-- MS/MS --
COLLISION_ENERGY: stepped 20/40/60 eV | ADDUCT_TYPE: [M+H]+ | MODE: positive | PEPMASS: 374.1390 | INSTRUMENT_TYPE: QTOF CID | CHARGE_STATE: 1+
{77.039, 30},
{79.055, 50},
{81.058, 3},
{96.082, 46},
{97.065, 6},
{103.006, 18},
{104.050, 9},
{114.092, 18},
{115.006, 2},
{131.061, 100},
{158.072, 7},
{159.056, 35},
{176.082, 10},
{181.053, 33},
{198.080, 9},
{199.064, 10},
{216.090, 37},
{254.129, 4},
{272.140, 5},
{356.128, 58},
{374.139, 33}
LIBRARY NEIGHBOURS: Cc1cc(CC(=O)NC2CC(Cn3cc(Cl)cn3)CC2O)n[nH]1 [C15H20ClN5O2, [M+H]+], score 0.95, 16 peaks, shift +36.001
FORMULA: C18H20ClN5O2
FRAGMENTS: 356.128 C18H19ClN5O+, 216.090 C9H15ClN3O+, 131.061 C8H7N2+, 96.082 C6H10N+, 79.055 C6H7+
NEUTRAL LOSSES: H2O (water) to 356.128
SMILES: O=C(Cc1n[nH]c2ccccc12)NC1CC(Cn2cc(Cl)cn2)CC1O
NAME: rac-N-[(1R,2R)-4-[(4-chloro-1H-pyrazol-1-yl)methyl]-2-hydroxycyclopentyl]-2-(1H-indazol-3-yl)acetamide
